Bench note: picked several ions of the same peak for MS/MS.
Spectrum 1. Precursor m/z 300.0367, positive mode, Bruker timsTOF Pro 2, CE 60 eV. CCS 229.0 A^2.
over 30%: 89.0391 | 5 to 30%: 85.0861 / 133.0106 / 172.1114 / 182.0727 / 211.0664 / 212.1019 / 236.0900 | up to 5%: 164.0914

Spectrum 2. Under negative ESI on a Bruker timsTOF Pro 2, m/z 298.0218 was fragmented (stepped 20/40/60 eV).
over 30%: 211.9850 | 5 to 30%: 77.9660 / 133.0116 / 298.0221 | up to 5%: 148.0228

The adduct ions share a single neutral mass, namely 299.0294 from 300.0367 as [M+H]+; 299.0291 from 298.0218 as [M-H]-.
Question: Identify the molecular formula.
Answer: C12H13NO4S2
Question: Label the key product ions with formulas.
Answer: from the [M+H]+ precursor, 133.0106 C8H5S+
Question: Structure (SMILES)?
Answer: C(C)(CC(=O)O)NS(=O)(=O)c1cc2ccccc2s1
Question: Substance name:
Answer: (3R)-3-(1-benzothiophene-2-sulfonamido)butanoic acid
